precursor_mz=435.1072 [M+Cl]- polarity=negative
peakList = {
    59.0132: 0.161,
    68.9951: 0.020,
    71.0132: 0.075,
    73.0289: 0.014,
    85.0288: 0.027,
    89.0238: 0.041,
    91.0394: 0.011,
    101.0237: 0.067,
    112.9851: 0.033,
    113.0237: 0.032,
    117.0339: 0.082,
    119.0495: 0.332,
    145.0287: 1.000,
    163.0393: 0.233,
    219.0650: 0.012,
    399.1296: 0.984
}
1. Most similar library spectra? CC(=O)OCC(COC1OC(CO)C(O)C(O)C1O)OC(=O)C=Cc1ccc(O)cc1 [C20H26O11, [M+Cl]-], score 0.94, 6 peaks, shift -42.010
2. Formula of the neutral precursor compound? C18H24O10
3. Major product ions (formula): 163.0393 C9H7O3-, 145.0287 C9H5O2-, 119.0495 C8H7O-, 117.0339 C8H5O-, 59.0132 C2H3O2-
4. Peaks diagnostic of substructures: 163.0393 = coumarate; 113.0237 = hexuronic-acid or hexose ring fragment; 59.0132 = acetate or sugar cross-ring ion
5. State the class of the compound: Lipids and lipid-like molecules / Glycerolipids
6. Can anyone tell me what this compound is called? Regaloside H
7. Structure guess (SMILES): O=C(C=Cc1ccc(O)cc1)OC(CO)COC1OC(CO)C(O)C(O)C1O
8. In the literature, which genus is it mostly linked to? Lilium
9. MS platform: Orbitrap ID-X
10. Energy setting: merged NCE 15/20/60
